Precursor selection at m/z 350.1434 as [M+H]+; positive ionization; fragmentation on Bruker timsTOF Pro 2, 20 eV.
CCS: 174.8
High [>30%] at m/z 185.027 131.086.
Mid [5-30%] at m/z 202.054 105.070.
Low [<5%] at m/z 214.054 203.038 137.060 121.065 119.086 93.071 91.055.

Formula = C18H23NO4S
Smiles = c1c(C)ccc(OC)c1S(=O)(=O)NC(CO)Cc1ccccc1C
